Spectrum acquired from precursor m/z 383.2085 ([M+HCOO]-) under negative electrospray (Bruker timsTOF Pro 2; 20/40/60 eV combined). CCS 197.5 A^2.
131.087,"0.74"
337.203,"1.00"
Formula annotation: C20H26N4O
Enter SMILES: Cc1ccc(C=CCC(=O)NC(c2nnc3n2CCC3)C(C)C)cc1
